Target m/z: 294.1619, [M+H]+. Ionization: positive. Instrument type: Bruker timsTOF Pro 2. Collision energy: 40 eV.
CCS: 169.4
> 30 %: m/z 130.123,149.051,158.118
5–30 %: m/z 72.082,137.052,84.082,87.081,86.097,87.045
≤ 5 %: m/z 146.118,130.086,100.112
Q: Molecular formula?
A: C15H20FN3O2
Q: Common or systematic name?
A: ethyl 2-{[(4-fluoro-1H-1,3-benzodiazol-2-yl)methyl](methyl)amino}-2-methylpropanoate
Q: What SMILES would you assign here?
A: CCOC(=O)C(C)(C)N(C)Cc1nc2c(F)cccc2[nH]1
